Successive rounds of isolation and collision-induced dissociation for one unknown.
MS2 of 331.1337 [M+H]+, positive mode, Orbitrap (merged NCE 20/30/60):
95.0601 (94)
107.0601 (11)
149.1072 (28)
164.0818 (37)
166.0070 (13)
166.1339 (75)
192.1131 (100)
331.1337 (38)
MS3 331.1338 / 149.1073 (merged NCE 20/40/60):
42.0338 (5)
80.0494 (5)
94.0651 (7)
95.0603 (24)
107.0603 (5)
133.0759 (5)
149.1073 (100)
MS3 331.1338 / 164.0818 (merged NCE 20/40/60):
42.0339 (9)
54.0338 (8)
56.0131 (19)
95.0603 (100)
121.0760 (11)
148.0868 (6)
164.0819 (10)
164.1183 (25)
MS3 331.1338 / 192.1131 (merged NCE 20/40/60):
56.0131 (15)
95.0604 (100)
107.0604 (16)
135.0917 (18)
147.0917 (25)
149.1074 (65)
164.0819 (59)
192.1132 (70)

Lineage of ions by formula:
C15H19N6OS+, minus C6H6N4OS gives C9H13N2+
C15H19N6OS+, minus C7H9N3S gives C8H10N3O+
C15H19N6OS+, minus C5H5N3S gives C10H14N3O+
{"formula": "C15H18N6OS", "smiles": "c1(C)nsc(NC(=O)N2CCC(c3cnn(C)c3)CC2)c1C#N"}
